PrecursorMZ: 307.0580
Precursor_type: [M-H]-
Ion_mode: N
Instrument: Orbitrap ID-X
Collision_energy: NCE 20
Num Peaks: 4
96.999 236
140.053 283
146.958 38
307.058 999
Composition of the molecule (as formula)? C14H16N2O2S2. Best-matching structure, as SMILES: CCCN=C(NS(=O)(=O)c1cccs1)c1ccccc1.
